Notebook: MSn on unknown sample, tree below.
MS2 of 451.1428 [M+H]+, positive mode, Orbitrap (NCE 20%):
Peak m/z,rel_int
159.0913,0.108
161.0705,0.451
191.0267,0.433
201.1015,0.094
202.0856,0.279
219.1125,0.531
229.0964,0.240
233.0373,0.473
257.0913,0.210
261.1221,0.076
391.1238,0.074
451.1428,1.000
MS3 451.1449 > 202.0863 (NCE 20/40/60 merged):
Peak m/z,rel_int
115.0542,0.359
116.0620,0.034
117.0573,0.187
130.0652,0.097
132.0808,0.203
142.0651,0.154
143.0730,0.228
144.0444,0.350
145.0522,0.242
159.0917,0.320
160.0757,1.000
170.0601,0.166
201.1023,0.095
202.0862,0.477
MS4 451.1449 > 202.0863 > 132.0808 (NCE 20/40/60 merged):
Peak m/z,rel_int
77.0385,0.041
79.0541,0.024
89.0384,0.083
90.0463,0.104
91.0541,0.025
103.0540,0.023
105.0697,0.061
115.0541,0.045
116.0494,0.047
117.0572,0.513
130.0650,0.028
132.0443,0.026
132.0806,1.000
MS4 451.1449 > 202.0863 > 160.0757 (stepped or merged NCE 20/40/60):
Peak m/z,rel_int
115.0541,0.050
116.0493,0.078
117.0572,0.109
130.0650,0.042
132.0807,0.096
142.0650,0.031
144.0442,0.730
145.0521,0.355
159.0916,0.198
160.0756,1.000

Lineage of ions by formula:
C23H23N4O4S+ -(C11H11N3O2S)-> C12H12NO2+ -(C3H2O2)-> C9H10N+
C23H23N4O4S+ -(C11H11N3O2S)-> C12H12NO2+ -(C2H2O)-> C10H10NO+
Composition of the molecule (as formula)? C23H22N4O4S. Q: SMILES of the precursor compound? COC(=O)C(Cc1c[nH]c2ccccc12)NC(=O)CSCc1nc(=O)c2ccccc2[nH]1. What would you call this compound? methyl rac-(2S)-3-(1H-indol-3-yl)-2-[[2-[(4-oxo-3H-quinazolin-2-yl)methylsulfanyl]acetyl]amino]propanoate.
